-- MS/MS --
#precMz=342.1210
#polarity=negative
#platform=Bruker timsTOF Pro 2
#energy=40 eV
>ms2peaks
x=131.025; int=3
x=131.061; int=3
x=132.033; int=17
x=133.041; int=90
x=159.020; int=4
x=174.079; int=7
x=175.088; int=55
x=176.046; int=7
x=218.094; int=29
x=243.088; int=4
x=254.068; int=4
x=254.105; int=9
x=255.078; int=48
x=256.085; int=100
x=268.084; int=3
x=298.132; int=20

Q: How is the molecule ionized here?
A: [M-H]-
Q: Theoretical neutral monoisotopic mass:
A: 343.1281
Q: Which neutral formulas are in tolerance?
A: C15H25Cl2F2NO (+0.4 ppm), C16H17N5O4 (+0.6 ppm), C12H21F3N3O3P (+3.0 ppm), C14H22FN5S2 (-5.2 ppm), C18H21ClF3N (-9.3 ppm); 58 CHNOPSFCl formulas within 10 ppm
Q: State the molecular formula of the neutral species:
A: C16H17N5O4
Q: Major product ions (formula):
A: 256.085 C12H10N5O2-, 175.088 C10H11N2O-, 133.041 C7H5N2O-
Q: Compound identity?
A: 2-{3-[2-oxo-3-(propan-2-yl)-2,3-dihydro-1H-1,3-benzodiazole-5-amido]-1H-pyrazol-1-yl}acetic acid
Q: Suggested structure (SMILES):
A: CC(C)n1c(=O)[nH]c2ccc(C(=O)Nc3ccn(CC(=O)O)n3)cc21
